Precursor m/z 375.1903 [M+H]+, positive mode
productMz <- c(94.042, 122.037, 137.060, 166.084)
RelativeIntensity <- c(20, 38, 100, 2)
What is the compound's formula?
C18H25F3N2O3
Precursor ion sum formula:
C18H26F3N2O3+
Major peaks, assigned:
137.060 C8H9O2+; 122.037 C7H6O2+; 94.042 C6H6O+
Identify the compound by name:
N-[(4-ethoxy-3-methoxyphenyl)methyl]-1-(2,2,2-trifluoroethyl)piperidine-4-carboxamide
Tentative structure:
CCOc1ccc(CNC(=O)C2CCN(CC(F)(F)F)CC2)cc1OC
MS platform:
Bruker timsTOF Pro 2
Energy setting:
60 eV
CCS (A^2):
190.9
